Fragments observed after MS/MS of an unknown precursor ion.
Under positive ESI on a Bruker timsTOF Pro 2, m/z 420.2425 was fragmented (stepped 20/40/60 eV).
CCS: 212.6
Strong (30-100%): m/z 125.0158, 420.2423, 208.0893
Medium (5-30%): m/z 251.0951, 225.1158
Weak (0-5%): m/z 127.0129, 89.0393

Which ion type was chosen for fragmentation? [M+H]+
Candidate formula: C23H34ClN3O2
Report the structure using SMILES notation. C12(CCOCC1)CCC(NC(=O)NC1CCN(Cc3ccc(Cl)cc3)CC1)CC2
Best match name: 3-{1-[(4-chlorophenyl)methyl]piperidin-4-yl}-1-{3-oxaspiro[5.5]undecan-9-yl}urea
